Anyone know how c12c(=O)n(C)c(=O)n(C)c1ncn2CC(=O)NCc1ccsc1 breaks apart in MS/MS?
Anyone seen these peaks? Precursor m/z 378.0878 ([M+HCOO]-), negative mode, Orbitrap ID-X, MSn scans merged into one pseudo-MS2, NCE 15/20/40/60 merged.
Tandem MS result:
strong (>30%): 79.0301 136.0515 164.0340 179.0573 193.0729 332.0820
medium (5-30%): 122.0360 138.0018
